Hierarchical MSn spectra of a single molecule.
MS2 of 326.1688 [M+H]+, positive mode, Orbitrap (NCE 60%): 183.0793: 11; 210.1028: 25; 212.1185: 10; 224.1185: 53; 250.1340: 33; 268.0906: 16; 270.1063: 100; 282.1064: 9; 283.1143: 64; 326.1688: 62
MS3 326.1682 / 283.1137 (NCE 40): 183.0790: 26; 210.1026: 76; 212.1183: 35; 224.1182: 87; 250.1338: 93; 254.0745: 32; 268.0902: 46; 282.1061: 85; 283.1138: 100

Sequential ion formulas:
C19H24N3S+, minus C3H7 gives C16H17N3S+
Molecular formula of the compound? C19H23N3S. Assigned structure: CCCCc1ccc(-c2c(C#N)c(N)nc3c2CCCCC3)s1.
